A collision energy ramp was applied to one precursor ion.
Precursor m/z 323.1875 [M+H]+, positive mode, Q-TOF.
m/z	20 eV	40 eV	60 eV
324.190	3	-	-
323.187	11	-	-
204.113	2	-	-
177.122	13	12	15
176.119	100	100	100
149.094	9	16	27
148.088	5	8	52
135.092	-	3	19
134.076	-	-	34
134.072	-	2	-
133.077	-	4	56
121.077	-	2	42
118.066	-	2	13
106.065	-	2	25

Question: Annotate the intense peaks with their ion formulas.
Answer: 176.119 C10H14N3+; 148.088 C8H10N3+; 135.092 C8H11N2+; 133.077 C8H9N2+; 121.077 C7H9N2+; 118.066 C8H8N+; 106.065 C7H8N+
Question: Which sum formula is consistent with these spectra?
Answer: C19H22N4O
Question: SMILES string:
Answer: N1(C(=O)C(C)N2CCc3cnc(C)nc3C2)CCc2ccccc21
